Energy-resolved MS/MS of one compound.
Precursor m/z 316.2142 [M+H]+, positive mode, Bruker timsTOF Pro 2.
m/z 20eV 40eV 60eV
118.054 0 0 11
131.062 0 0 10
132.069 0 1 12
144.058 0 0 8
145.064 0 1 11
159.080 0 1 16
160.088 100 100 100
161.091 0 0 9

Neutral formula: C17H25N5O. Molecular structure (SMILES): Cc1nn(C)c2ncc(CNCC3CN(C4CC4)CCO3)cc12.
